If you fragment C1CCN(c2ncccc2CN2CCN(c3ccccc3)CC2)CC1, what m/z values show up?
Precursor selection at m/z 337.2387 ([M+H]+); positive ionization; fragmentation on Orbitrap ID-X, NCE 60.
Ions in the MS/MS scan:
30-100%: 147.0914, 175.1230. 5-30%: 110.0597, 121.0757. 0-5%: 132.0680.
